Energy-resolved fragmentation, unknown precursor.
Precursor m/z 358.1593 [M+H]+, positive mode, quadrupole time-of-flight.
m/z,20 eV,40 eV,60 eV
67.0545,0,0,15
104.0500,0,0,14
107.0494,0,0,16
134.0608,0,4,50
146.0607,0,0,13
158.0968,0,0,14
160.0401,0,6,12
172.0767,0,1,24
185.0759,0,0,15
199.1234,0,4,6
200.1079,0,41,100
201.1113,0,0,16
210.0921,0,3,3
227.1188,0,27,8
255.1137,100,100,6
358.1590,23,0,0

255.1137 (C15H15N2O2+) is most intense at low collision energy but is overtaken by 200.1079 (C13H14NO+) at high collision energy.
{"formula": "C19H23N3O2S", "smiles": "Cc1c(NC(=O)C2(C#N)CCCC2)cccc1C(=O)N1CCSCC1"}
